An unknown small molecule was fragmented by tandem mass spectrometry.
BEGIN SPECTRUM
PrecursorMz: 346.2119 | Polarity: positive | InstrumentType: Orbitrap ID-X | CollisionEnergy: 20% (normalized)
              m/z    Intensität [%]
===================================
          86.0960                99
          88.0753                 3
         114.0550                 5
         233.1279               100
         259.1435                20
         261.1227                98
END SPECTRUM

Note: [M+H]+ assumed; M = 346.2119 - 1.0073 = 345.2046 Da.
Candidate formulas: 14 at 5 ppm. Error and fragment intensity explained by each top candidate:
C9H25F2N9O3 -0.6 ppm, 98%
C14H28ClN7O +0.7 ppm, 68%
C19H27N3O3 -1.8 ppm, 100%
C10H29FN7O3P -2.1 ppm, 98%
C12H24FN9O2 +2.7 ppm, 70%
Result: C19H27N3O3 explains the most MS/MS signal at -1.8 ppm, RDBE 8.
Which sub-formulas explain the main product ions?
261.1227 C14H17N2O3+, loss of piperidine (C5H11N)
259.1435 C15H19N2O2+, loss of morpholine (C4H9NO)
233.1279 C13H17N2O2+, loss of C6H11NO
114.0550 C5H8NO2+, loss of C14H20N2O
88.0753 C4H10NO+, loss of C15H18N2O2
86.0960 C5H12N+, loss of C14H16N2O3
Suggested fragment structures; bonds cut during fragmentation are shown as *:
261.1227 *C(=O)C(Cc1ccccc1)NC(=O)N1CCOCC1
259.1435 *C(=O)NC(Cc1ccccc1)C(=O)N1CCCCC1
233.1279 *C(Cc1ccccc1)NC(=O)N1CCOCC1
114.0550 *C(=O)N1CCOCC1
Structure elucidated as O=C(NC(Cc1ccccc1)C(=O)N1CCCCC1)N1CCOCC1; its formula is C19H27N3O3.
The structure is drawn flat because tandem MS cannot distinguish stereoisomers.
